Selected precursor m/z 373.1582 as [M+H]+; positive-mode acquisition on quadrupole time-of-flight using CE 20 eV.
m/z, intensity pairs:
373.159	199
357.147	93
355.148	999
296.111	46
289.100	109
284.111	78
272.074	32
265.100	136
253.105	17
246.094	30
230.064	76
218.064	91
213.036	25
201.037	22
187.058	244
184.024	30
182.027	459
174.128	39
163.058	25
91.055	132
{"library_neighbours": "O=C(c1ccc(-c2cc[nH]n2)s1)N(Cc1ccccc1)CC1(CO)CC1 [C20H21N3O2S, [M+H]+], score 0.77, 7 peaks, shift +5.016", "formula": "C20H24N2O3S", "fragments": "355.148 C20H23N2O2S+, 289.100 C15H17N2O2S+, 284.111 C17H18NOS+, 265.100 C13H17N2O2S+, 230.064 C13H12NOS+, 218.064 C12H12NOS+, 182.027 C8H8NO2S+, 91.055 C7H7+", "name": "N-benzyl-5-(acetamidomethyl)-N-{[1-(hydroxymethyl)cyclopropyl]methyl}thiophene-2-carboxamide", "smiles": "CC(=O)NCc1ccc(C(=O)N(Cc2ccccc2)CC2(CO)CC2)s1"}
